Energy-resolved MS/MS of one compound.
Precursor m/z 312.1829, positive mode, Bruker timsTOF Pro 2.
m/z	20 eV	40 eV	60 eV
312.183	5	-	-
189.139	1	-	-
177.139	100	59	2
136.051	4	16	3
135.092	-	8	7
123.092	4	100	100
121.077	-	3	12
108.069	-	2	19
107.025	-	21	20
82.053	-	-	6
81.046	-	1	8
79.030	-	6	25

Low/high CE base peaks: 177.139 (C11H17N2+) / 123.092 (C7H11N2+).
1. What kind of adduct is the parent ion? [M+H]+
2. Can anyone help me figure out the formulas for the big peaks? 177.139 C11H17N2+; 136.051 C6H6N3O+; 123.092 C7H11N2+; 121.077 C7H9N2+; 108.069 C6H8N2+; 107.025 C5H3N2O+; 79.030 C4H3N2+
3. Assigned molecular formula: C17H21N5O
4. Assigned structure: CC1(C)CN(C(=O)c2cccnn2)C1c1nccn1CC1CC1
